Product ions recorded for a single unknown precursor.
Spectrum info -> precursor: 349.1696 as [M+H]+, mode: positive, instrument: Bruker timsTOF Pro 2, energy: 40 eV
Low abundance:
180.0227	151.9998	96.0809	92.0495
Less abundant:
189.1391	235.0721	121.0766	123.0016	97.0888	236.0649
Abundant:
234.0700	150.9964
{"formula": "C17H24N4O2S", "smiles": "CC1CN(CC2CCCN2C(=O)c2csc3cncn23)CC(C)O1"}
